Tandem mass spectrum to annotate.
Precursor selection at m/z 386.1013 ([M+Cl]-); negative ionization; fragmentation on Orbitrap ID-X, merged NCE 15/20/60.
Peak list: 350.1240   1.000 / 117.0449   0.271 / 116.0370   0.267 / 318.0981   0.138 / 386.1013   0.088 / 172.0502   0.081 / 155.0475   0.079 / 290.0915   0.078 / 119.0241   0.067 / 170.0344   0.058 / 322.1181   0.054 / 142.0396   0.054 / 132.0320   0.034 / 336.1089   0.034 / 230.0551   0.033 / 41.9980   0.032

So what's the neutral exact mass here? 351.1331
Which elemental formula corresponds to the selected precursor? C18H17ClN5O3-
Annotate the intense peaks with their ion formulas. 350.1240 C18H16N5O3-, 336.1089 C17H14N5O3-, 318.0981 C17H12N5O2-, 41.9980 CNO-
Formula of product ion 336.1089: C17H14N5O3-
Observed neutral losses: ClH (hydrogen chloride) to 350.1240
Key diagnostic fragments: 41.9980 = cyanate
Composition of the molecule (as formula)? C18H17N5O3
Sum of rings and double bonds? 13
Which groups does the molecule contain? ester; amide; methoxy; benzene ring
Structure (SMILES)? c1ccccc1CC(NC(=O)c1cccc(-n2cnnn2)c1)C(=O)OC
